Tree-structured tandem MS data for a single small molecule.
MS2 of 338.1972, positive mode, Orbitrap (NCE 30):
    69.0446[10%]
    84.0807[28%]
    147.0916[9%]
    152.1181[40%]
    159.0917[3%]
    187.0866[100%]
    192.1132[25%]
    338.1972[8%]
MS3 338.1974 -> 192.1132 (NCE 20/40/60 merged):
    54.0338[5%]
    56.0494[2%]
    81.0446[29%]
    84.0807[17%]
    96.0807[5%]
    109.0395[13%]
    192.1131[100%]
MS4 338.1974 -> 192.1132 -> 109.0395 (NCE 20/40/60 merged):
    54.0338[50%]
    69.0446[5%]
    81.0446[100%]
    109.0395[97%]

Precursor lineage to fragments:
C19H24N5O+ -(C9H10N2)-> C10H14N3O+
Precursor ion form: [M+H]+
Top-ranked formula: C19H23N5O
Propose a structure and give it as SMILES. CCc1nc2ccccc2n1CC(=O)N1CCCCC1c1ncc[nH]1
